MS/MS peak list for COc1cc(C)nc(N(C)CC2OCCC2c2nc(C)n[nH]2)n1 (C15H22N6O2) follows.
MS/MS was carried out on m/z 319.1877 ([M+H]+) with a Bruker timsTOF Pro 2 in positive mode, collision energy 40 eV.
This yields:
84.0454 4 C4H6NO+
95.0612 3 C5H7N2+
96.0566 6 C4H6N3+
110.0720 6 C5H8N3+
122.0723 14 C6H8N3+
123.0562 4 C6H7N2O+
124.0878 40 C6H10N3+
136.0877 23 C7H10N3+
138.0675 5 C6H8N3O+
138.1035 26 C7H12N3+
148.0879 8 C8H10N3+
154.0985 36 C7H12N3O+
166.0985 100 C8H12N3O+
178.0985 16 C9H12N3O+
180.1139 3 C9H14N3O+
319.1886 9 C15H23N6O2+
